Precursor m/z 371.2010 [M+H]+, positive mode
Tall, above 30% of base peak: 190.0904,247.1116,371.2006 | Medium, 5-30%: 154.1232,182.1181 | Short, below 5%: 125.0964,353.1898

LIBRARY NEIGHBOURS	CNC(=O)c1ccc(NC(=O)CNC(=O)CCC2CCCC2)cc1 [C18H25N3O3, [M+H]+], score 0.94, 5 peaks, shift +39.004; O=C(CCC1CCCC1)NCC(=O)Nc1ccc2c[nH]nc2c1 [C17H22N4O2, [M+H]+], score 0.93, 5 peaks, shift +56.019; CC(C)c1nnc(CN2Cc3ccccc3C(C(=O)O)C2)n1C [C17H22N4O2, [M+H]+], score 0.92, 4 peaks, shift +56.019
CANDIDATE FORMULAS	C21H29F3S (-1.3 ppm), C18H36ClFS2 (+1.7 ppm), C18H30N2O4S (+3.0 ppm), C14H32FN4O2PS (-8.2 ppm), C22H22N6 (+8.5 ppm); 60 CHNOPSFCl formulas within 10 ppm
FORMULA	C18H30N2O4S
GROUPS	amide; sulfone; piperidine
SMILES	O=C(CCC1CCCC1)NCC(=O)N1CCCC2(CCS(=O)(=O)C2)C1
NAME	3-cyclopentyl-N-(2-{2,2-dioxo-2lambda6-thia-7-azaspiro[4.5]decan-7-yl}-2-oxoethyl)propanamide
INSTRUMENT	Bruker timsTOF Pro 2
COLLISION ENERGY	20 eV
CCS	184.7
